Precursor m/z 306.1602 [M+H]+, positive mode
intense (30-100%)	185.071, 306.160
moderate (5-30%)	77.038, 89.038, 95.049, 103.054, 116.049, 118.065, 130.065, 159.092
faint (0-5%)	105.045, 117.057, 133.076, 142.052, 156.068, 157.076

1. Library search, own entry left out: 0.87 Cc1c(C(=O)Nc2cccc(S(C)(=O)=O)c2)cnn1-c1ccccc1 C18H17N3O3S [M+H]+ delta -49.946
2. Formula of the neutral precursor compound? C19H19N3O
3. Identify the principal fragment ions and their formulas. 185.071 C11H9N2O+; 159.092 C10H11N2+; 130.065 C9H8N+
4. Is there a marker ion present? 77.038 = phenyl
5. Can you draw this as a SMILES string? CCc1ccccc1NC(=O)c1cnn(-c2ccccc2)c1C
6. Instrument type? Orbitrap ID-X, MSn scans merged into one pseudo-MS2
7. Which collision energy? stepped or merged NCE 20/30/40/60
